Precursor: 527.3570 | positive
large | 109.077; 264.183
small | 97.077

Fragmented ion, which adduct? [2M+H]+. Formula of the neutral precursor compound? C13H21N5O. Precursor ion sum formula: C26H43N10O2+. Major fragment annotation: 264.183 C13H22N5O+, 109.077 C6H9N2+, 97.077 C5H9N2+. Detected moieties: pyrazole. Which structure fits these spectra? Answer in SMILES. CCn1cc(CNc2nnc(CC(C)(C)C)o2)cn1. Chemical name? 5-(2,2-dimethylpropyl)-N-[(1-ethyl-1H-pyrazol-4-yl)methyl]-1,3,4-oxadiazol-2-amine. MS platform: Bruker timsTOF Pro 2. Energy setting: 40 eV. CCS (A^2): 240.3.
